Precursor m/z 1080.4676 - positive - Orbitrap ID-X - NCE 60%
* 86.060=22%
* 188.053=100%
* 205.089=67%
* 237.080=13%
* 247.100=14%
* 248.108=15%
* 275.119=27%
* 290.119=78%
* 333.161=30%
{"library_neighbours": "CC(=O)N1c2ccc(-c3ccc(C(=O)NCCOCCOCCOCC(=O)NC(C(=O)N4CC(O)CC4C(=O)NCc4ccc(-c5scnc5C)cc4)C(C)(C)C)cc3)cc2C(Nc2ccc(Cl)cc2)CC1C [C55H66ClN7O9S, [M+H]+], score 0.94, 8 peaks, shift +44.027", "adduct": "[M+H]+", "neutral_mass": "1079.4593", "formula": "C57H70ClN7O10S", "smiles": "CC(=O)N1c2ccc(-c3ccc(C(=O)NCCOCCOCCOCCOCC(=O)NC(C(=O)N4CC(O)CC4C(=O)NCc4ccc(-c5scnc5C)cc4)C(C)(C)C)cc3)cc2C(Nc2ccc(Cl)cc2)CC1C", "name": "MZP-55"}
